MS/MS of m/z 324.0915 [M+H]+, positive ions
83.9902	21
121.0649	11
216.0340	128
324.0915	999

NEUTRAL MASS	323.0841
FORMULA	C16H13N5OS
FRAGMENTS	216.0340 C9H6N5S+
GROUPS	methoxy; benzene ring; pyridine
SMILES	c12nnc(Cc3ccc(OC)cc3)n1nc(-c1ccccn1)s2
INSTRUMENT	Orbitrap ID-X
COLLISION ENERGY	NCE 20%
